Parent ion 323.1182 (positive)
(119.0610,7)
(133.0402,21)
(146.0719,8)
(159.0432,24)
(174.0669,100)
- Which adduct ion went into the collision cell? [M+H]+
- Give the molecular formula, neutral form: C14H18N4O3S
- functional_groups: amide, sulfone, pyrazole
- Annotated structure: CC1CN(C(=O)c2c[nH]cc2-c2cnn(C)c2)CCS1(=O)=O
- MS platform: Bruker timsTOF Pro 2
- Collision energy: 40 eV
- Collision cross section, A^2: 171.9
